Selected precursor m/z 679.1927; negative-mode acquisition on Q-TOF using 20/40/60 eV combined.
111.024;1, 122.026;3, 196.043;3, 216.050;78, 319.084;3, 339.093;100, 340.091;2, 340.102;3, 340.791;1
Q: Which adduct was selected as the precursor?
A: [2M-H]-
Q: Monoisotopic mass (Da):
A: 340.1005
Q: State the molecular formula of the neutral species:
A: C14H17FN4O3S
Q: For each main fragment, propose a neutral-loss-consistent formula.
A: 216.050 C9H11FNO2S-
Q: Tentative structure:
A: CC(C)NS(=O)(=O)c1ccc(F)c(C(=O)Nc2cnn(C)c2)c1
